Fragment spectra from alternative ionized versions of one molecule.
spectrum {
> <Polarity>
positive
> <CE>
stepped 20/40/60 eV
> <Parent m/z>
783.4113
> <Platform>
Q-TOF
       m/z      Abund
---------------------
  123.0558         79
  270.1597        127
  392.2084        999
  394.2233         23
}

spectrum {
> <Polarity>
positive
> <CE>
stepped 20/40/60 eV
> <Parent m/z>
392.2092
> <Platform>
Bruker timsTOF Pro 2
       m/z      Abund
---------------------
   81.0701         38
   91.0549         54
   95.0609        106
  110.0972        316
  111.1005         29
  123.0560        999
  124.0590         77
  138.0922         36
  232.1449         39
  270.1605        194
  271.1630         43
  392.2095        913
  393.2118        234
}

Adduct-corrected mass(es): 391.2020 from 783.4113 as [2M+H]+, 391.2019 from 392.2092 as [M+H]+.
Write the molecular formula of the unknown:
C22H25N5O2
What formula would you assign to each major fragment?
from the [2M+H]+ precursor, 392.2084 C22H26N5O2+, 270.1597 C16H20N3O+, 123.0558 C6H7N2O+
Propose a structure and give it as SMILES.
CCc1nc(C(=O)N2CC3CCCC3(c3nc(Cc4ccccc4)no3)C2)c[nH]1
